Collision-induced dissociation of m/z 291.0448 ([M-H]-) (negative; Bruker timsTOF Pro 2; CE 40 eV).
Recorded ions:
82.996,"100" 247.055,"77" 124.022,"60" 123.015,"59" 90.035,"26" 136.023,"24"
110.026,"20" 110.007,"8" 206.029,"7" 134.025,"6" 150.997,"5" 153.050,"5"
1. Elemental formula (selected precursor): C13H11N2O4S-
2. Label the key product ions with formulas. 247.055 C12H11N2O2S-; 136.023 C7H6NS-; 134.025 C7H4NO2-; 124.022 C6H6NS-; 123.015 C6H5NS-; 110.026 C5H4NO2-; 110.007 C5H4NS-; 90.035 C6H4N-
3. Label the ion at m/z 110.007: C5H4NS-
4. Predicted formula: C13H12N2O4S
5. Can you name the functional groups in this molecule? carboxylic acid; amide; pyrrolidine; furan; thiazole
6. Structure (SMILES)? O=C(O)c1csc(C2CCCN2C(=O)c2ccco2)n1
